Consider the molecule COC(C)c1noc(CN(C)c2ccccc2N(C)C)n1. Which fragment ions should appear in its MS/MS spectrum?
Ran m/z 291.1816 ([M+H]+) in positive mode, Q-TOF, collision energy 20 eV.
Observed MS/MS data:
147.092	4 C9H11N2+
148.100	18 C9H12N2+
150.115	5 C9H14N2+
163.124	100 C10H15N2+
233.141	36 C12H17N4O+
291.182	14 C15H23N4O2+
CCS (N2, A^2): 163.2
